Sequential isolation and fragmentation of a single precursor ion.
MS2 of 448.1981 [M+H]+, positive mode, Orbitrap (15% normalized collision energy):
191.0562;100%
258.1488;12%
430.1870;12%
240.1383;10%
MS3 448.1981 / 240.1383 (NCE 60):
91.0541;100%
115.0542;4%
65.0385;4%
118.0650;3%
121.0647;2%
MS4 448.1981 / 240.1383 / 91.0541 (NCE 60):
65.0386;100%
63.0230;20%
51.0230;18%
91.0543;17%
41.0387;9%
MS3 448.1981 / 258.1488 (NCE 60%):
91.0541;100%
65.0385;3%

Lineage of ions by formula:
C24H26N5O4+, minus C8H8N4O3 gives C16H18NO+, minus C9H11NO gives C7H7+
C24H26N5O4+, minus C8H6N4O2 gives C16H20NO2+
1. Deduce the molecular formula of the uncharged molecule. C24H25N5O4
2. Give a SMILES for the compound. COc1cccc(C(O)CN(Cc2ccccc2)C(=O)Cn2cnc3c(cnn3C)c2=O)c1
